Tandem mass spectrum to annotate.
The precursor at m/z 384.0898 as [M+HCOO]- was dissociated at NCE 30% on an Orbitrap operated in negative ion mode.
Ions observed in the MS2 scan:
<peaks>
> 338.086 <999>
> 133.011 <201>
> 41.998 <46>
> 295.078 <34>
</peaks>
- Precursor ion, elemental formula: C20H18NO5S-
- List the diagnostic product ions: 41.998 = cyanate
- Formula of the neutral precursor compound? C19H17NO3S
- What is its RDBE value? 12
- Report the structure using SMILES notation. c1(C(=O)OCCC)ccc(NC(=O)c2csc3ccccc23)cc1
